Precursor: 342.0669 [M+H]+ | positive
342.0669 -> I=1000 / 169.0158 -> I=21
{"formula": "C14H16ClN3O3S", "rdbe": "8", "smiles": "O=S(=O)(C1CC1)N1CCN(c2nc3cc(Cl)ccc3o2)CC1", "instrument": "Orbitrap ID-X", "collision_energy": "20% (normalized)"}
